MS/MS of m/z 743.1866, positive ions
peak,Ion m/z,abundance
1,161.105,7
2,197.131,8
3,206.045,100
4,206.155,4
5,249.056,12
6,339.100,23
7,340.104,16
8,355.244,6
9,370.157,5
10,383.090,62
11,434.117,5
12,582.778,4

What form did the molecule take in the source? [2M+Na]+
Molecular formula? C17H17ClN4O3
What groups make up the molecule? carboxylic acid; amide; benzene ring; pyrrolidine; pyrimidine; aryl chloride
Annotation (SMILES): O=C(NC(C(=O)O)c1ccccc1)c1nc(N2CCCC2)ncc1Cl
Which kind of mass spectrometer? Bruker timsTOF Pro 2
Which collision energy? 60 eV
Collision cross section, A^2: 273.5
